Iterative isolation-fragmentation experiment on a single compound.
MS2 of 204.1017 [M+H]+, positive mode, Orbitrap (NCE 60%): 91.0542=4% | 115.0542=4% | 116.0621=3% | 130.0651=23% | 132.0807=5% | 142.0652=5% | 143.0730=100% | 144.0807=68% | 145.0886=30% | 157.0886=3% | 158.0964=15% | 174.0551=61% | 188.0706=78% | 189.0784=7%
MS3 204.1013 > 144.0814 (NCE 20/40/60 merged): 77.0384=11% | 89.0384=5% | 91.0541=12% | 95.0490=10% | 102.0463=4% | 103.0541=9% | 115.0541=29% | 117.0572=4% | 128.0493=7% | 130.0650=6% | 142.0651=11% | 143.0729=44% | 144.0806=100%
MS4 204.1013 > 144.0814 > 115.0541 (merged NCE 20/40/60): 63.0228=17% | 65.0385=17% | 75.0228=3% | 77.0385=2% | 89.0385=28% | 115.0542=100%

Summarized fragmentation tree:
C12H14NO2+ -(C2H4O2)-> C10H10N+ -(CH3N)-> C9H7+
Question: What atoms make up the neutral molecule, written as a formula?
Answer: C12H13NO2
Question: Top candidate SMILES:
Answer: CC1=Nc2cccc(C(=O)O)c2C1(C)C
